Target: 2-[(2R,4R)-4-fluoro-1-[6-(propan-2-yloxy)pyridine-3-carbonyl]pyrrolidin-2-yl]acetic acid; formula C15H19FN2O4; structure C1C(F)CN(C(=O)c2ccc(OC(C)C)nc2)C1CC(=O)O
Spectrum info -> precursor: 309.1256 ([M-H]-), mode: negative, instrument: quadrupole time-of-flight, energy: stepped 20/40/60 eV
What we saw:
# STRONG [30-100%]
245.130
# MEDIUM [5-30%]
93.021	94.029	136.076	187.051	203.082	289.118
# WEAK [0-5%]
121.016
